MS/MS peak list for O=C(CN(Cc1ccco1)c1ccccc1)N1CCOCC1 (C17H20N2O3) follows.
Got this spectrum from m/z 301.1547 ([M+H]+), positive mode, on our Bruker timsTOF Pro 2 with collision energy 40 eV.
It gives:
# + (up to 5%)
104.0502 120.0818 143.0733 154.0657
# ++ (5 to 30%)
100.0761 106.0656 118.0656 130.0655 144.0813 155.0734 167.0733 170.0974 186.0921
# +++ (over 30%)
81.0336 168.0812
